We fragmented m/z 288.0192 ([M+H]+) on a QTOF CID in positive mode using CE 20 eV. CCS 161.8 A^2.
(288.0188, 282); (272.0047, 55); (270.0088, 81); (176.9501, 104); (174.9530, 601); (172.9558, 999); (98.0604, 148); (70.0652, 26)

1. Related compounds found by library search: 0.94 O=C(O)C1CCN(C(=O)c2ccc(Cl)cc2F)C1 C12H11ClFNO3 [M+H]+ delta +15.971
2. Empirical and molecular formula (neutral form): C12H11Cl2NO3
3. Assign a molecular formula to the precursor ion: C12H12Cl2NO3+
4. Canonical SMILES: C1CC(C(=O)O)CN1C(=O)c1ccc(Cl)c(Cl)c1
